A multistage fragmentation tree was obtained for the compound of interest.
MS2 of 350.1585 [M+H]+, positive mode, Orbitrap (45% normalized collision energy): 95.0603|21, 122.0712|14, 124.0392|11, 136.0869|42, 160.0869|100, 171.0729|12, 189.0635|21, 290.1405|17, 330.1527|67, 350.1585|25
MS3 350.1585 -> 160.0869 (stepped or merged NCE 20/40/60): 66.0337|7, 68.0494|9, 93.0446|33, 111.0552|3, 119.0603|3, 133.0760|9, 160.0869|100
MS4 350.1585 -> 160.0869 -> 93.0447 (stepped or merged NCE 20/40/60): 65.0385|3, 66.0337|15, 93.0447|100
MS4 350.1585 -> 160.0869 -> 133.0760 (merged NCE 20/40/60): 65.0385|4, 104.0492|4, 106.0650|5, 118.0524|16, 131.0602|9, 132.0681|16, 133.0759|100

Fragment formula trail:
C17H19F3N5+ -(C8H9F3N2)-> C9H10N3+ -(C4H5N)-> C5H5N2+
C17H19F3N5+ -(C8H9F3N2)-> C9H10N3+ -(CHN)-> C8H9N2+
Q: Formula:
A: C17H18F3N5
Q: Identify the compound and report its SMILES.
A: Cc1ccnc(N2CC3CN(c4ccc(C(F)(F)F)nc4)CC3C2)n1
